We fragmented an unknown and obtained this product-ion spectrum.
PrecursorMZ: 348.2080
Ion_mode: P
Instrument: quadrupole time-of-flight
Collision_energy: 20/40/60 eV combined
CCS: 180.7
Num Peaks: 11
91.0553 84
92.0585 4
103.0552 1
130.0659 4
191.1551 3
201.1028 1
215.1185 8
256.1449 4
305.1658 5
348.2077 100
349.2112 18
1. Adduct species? [M+H]+
2. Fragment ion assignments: 305.1658 C20H21N2O+; 256.1449 C15H18N3O+; 215.1185 C13H15N2O+; 130.0659 C9H8N+; 91.0553 C7H7+
3. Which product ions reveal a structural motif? 91.0553 = benzyl/tropylium
4. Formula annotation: C22H25N3O
5. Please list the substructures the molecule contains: amide; tertiary amine; nitrile; benzene ring
6. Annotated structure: N#Cc1ccc(CCC(=O)N2CCCN(Cc3ccccc3)CC2)cc1
7. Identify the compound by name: 4-[3-(4-benzyl-1,4-diazepan-1-yl)-3-oxopropyl]benzonitrile
